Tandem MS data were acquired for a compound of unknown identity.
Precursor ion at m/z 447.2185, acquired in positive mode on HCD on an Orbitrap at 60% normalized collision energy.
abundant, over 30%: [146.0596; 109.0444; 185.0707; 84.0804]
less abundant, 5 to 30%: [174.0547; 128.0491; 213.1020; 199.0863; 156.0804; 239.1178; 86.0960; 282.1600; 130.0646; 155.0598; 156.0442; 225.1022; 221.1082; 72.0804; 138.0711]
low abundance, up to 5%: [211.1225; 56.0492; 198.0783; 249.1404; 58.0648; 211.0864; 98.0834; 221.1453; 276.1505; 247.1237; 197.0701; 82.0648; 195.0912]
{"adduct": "[M+H]+", "formula": "C26H27FN4O2", "smiles": "O=C(c1nccc2ccccc12)N1CCCN(C2CCN(Cc3ccc(F)cc3)C2=O)CC1", "name": "1-[(4-FLUOROPHENYL)METHYL]-3-[4-(ISOQUINOLINE-1-CARBONYL)-1,4-DIAZEPAN-1-YL]PYRROLIDIN-2-ONE"}
